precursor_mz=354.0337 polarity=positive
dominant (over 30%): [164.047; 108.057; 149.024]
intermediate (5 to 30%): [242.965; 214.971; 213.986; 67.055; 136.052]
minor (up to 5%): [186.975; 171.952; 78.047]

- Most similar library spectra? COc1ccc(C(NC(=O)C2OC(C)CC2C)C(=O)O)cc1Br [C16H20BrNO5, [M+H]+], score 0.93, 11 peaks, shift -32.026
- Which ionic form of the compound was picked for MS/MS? [M+H]+
- What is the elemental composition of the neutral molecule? C15H16BrNO4
- Best-matching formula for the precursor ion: C15H17BrNO4+
- Molecular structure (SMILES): COc1ccc(C(NC(=O)C2CC=CC2)C(=O)O)cc1Br
- MS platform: Bruker timsTOF Pro 2
- Which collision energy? 40 eV
- Collision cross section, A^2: 249.1
